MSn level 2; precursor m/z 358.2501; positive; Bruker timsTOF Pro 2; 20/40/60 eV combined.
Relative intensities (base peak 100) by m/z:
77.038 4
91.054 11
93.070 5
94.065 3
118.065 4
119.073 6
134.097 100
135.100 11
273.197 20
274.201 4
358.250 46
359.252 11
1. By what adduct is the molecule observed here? [M+H]+
2. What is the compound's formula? C21H31N3O2
3. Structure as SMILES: N(C(=O)C1CC1)C1CCC(C(=O)N(C)Cc2cccc(N(C)C)c2)CC1
